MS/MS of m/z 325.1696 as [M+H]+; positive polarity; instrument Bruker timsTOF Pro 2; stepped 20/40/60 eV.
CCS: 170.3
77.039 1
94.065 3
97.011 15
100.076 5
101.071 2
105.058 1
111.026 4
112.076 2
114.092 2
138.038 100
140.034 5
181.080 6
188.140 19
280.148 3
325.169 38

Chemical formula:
C15H24N4O2S
Write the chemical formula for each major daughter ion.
188.140 C8H18N3O2+, 181.080 C9H13N2S+, 138.038 C7H8NS+, 100.076 C5H10NO+
Fragment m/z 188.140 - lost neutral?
C7H7NS
Substructure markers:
100.076 = methylene-morpholinium
Which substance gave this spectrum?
2-[({4H,5H,6H-cyclopenta[d][1,3]thiazol-2-yl}methyl)[(4-methylmorpholin-2-yl)methyl]amino]acetamide
Assigned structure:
CN1CCOC(CN(CC(N)=O)Cc2nc3c(s2)CCC3)C1
